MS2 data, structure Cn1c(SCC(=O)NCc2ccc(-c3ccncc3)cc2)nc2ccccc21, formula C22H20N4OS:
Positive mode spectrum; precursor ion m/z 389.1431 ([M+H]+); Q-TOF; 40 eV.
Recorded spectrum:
over 30% | 168.083	177.050 [C9H9N2S+]	205.044 [C10H9N2OS+]
5 to 30% | 164.040 [C8H8N2S+]	196.067	207.032
up to 5% | 145.079	163.030	167.070	183.087	183.093 [C12H11N2+]	184.096	205.086	207.039	225.097	257.075 [C14H13N2OS+]
